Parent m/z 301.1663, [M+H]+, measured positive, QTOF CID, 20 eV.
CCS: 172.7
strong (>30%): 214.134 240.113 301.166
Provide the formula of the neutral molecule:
C16H20N4O2
Please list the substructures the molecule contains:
alcohol; urea; benzene ring; pyrazole
Structure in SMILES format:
Cc1c(C2CC2)nn(-c2ccccc2)c1NC(=O)NCCO
